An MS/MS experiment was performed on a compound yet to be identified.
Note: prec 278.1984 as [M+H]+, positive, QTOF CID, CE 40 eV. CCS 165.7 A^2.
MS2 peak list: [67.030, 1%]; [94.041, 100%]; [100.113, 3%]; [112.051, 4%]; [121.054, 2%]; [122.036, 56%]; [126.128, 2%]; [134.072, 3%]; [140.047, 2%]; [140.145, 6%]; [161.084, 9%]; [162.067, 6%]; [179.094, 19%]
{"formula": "C14H23N5O", "smiles": "CC1CCCN(C(C)CNC(=O)c2nccnc2N)C1"}
